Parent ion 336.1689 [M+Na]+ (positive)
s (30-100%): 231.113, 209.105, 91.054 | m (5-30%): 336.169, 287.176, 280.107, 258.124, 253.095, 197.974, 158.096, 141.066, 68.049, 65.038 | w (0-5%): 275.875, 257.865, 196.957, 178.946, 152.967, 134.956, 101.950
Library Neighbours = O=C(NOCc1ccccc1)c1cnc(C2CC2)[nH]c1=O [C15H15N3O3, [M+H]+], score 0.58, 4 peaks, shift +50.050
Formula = C18H23N3O2
Precursor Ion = C18H23N3NaO2+
Fragments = 280.107 C14H15N3NaO2+; 253.095 C13H14N2NaO2+; 231.113 C13H15N2O2+; 209.105 C12H14N2Na+; 158.096 C11H12N+; 91.054 C7H7+; 68.049 C4H6N+; 65.038 C5H5+
Diagnostic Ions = 91.054 = benzyl/tropylium
Rdbe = 9
Groups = tertiary amine, nitrile, carbamate, benzene ring, piperazine, pyrrolidine
Smiles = CC(C)(C)OC(=O)N1CC2CC1C(C#N)N2Cc1ccccc1
Instrument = Orbitrap ID-X, MSn scans merged into one pseudo-MS2
Collision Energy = stepped or merged NCE 20/30/40/60
